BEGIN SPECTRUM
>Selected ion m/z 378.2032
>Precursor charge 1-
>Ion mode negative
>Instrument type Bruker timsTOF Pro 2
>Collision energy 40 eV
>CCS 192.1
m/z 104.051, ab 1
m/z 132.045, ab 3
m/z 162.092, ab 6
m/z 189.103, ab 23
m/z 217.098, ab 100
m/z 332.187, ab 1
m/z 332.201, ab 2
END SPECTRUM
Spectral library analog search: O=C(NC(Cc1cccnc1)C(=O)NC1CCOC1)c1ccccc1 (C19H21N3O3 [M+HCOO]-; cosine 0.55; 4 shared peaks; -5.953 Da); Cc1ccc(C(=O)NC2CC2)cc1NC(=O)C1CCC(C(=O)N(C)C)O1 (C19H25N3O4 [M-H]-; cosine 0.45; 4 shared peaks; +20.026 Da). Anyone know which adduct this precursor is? [M+HCOO]-. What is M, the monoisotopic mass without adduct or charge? 333.2052. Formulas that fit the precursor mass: C18H27N3O3 (-0.7 ppm), C13H28ClN7O (+1.8 ppm), C17H32ClNO3 (-6.2 ppm), C14H23N9O (+7.3 ppm); 16 CHNOPSFCl formulas within 10 ppm. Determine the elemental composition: C18H27N3O3. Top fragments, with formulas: 217.098 C12H13N2O2-, 189.103 C11H13N2O-, 162.092 C10H12NO-, 132.045 C8H6NO-. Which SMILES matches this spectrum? CC(C)NC(=O)c1cccc(CNC(=O)N2CC(C)OC(C)C2)c1.
